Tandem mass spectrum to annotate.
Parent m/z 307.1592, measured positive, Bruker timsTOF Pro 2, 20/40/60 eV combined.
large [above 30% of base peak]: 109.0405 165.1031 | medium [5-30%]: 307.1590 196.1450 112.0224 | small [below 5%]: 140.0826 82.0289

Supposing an [M+H]+ ion, M works out to 307.1592 - 1.0073 = 306.1519 Da.
Taking C15H22N4OS from the 25 candidates at 10 ppm (+1.6 ppm error, RDBE 7).
Assign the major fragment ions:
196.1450 C10H18N3O+, loss of C5H5NS
165.1031 C9H13N2O+, loss of C6H10N2S
112.0224 C5H6NS+, loss of C10H17N3O
109.0405 C5H5N2O+, loss of C10H18N2S
Which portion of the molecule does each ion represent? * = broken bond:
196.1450 *N(C)C(=O)c1cn(C(C)(C)C)nc1C
165.1031 *C(=O)c1cn(C(C)(C)C)nc1C
112.0224 *CCc1nccs1
109.0405 *C(=O)c1cn(*)nc1C
Verdict: Cc1nn(C(C)(C)C)cc1C(=O)N(C)CCc1nccs1 (formula C15H22N4OS).
Isomers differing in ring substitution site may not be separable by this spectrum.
